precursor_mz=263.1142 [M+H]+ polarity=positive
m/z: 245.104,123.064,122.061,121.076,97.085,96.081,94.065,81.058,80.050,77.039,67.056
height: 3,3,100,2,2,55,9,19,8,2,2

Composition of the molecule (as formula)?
C12H14N4O3
Peak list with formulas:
245.104 C12H13N4O2+, 122.061 C7H8NO+, 96.081 C6H10N+, 94.065 C6H8N+, 81.058 C5H7N+, 80.050 C5H6N+
Annotated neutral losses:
H2O (water) to 245.104
Predicted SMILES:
C(C(=O)O)n1ccc(NC(=O)c2ccc(C)n2C)n1
Instrument:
Bruker timsTOF Pro 2
CE:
40 eV
CCS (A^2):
161.2
